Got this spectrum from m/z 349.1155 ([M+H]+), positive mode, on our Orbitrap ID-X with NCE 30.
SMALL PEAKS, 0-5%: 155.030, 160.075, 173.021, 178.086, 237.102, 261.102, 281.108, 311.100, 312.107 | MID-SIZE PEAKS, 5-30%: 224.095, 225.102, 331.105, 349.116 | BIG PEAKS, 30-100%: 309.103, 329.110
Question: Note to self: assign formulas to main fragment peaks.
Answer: 331.105 C18H14F3N2O+; 329.110 C18H15F2N2O2+; 309.103 C18H14FN2O2+; 225.102 C14H13N2O+; 224.095 C14H12N2O+
Question: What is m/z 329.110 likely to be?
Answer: C18H15F2N2O2+
Question: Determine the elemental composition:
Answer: C18H15F3N2O2
Question: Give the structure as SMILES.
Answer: O=C(Nc1cccc(N2CCCC2=O)c1)c1ccc(C(F)(F)F)cc1
